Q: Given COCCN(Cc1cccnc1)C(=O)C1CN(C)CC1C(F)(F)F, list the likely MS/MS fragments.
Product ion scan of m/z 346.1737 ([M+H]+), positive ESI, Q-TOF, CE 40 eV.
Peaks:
```
152.0686   100 = C6H9F3N+
92.0502   31
180.0634   30 = C7H9F3NO+
137.0212   11 = C5H4F3O+
94.0657   7
271.1056   5 = C13H14F3N2O+
112.0563   4
150.0523   4 = C6H7F3N+
167.1183   3 = C9H15N2O+
109.0263   3 = C4H4F3+
103.0364   2 = C5H5F2+
130.0462   2 = C6H6F2N+
135.0920   2 = C8H11N2+
```
CCS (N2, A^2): 176.1
